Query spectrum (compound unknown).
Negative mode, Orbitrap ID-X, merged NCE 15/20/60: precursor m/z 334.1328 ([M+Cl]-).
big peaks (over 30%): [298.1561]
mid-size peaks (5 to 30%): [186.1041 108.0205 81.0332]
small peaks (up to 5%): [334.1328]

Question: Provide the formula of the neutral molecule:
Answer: C17H21N3O2
Question: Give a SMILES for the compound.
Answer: Cc1cccc(Cn2nccc2NC(=O)C2CCOCC2)c1
